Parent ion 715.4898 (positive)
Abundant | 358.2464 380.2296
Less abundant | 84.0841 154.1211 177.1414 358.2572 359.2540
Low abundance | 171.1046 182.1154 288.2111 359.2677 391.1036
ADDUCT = [2M+H]+
FORMULA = C21H31N3O2
SMILES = CC(C)C(=O)N1CCCC(C(=O)N2CCCCCC2c2ccncc2)C1
NAME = 2-methyl-1-{3-[2-(pyridin-4-yl)azepane-1-carbonyl]piperidin-1-yl}propan-1-one
INSTRUMENT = Bruker timsTOF Pro 2
COLLISION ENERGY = 20/40/60 eV combined
